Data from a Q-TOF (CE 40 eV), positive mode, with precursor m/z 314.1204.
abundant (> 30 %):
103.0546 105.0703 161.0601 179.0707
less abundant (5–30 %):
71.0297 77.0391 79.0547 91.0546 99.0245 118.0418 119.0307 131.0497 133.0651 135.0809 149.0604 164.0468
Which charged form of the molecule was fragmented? [M+H]+. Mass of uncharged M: 313.1126. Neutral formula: C15H17F2NO4. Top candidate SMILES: COc1cc(C(=O)O)ccc1CCNC(=O)C1C(C)C1(F)F.
